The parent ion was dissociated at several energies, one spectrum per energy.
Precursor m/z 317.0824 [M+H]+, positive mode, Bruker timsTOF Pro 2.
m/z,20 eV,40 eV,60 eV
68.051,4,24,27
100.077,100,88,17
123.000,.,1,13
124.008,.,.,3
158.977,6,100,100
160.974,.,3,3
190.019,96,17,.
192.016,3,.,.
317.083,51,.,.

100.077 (C5H10NO+) is most intense at low collision energy but is overtaken by 158.977 (C7H5Cl2+) at high collision energy.
fragments: 190.019 C8H10Cl2N+, 158.977 C7H5Cl2+, 123.000 C7H4Cl+, 100.077 C5H10NO+, 68.051 C4H6N+
formula: C14H18Cl2N2O2
smiles: COC1CNC(C(=O)N(C)Cc2cccc(Cl)c2Cl)C1
